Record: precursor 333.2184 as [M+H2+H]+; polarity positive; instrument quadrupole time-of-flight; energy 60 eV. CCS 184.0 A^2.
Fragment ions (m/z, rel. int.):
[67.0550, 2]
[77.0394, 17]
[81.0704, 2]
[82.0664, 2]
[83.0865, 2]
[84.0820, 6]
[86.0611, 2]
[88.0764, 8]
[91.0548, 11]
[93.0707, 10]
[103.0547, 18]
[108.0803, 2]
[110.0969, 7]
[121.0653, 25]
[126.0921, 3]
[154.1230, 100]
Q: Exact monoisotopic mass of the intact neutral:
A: 330.1968
Q: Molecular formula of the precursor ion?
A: C17H26FN6+
Q: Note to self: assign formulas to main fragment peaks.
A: 154.1230 C7H14N4+, 84.0820 C5H10N+
Q: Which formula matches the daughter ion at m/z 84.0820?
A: C5H10N+
Q: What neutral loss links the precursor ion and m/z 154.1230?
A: C10H12FN2
Q: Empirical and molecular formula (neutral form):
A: C17H23FN6
Q: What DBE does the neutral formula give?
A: 9
Q: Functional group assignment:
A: tertiary amine; pyrrolidine; pyrazole; pyrimidine
Q: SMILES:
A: n1(C)nccc1CN1CC(F)CC1CNc1ccnc(C2CC2)n1
